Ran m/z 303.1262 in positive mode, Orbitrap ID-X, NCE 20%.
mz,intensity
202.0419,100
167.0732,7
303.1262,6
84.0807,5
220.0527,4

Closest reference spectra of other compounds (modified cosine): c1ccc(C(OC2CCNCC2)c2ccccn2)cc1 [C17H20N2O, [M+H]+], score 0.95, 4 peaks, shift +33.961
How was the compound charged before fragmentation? [M+H]+
Molecular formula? C17H19ClN2O
Which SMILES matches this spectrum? c1cc(Cl)ccc1C(OC1CCNCC1)c1ccccn1
